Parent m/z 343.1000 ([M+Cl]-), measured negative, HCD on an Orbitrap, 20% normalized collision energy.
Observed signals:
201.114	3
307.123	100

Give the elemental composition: C14H20N4O2S
Product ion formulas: 307.123 C14H19N4O2S-
Structure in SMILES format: CCCS(=O)(=O)N1CCN(c2nc3ccccc3[nH]2)CC1
